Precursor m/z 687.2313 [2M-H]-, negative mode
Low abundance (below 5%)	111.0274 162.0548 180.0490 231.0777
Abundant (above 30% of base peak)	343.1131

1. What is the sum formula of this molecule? C18H20N2O3S
2. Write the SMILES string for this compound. CCc1ccc(C(=O)N2CCN(C(=O)c3cccc(O)c3)CC2)s1
3. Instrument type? Bruker timsTOF Pro 2
4. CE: 20/40/60 eV combined
5. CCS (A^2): 252.7
